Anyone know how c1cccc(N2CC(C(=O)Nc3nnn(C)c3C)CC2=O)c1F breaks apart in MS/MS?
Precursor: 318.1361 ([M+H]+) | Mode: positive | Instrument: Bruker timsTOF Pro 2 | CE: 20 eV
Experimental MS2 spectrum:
**ABUNDANT (30-100%)** 195.0883
**LESS ABUNDANT (5-30%)** 124.0558, 207.0884, 318.1375
**LOW ABUNDANCE (0-5%)** 113.0711, 113.0823, 125.0710, 167.0820, 167.0927
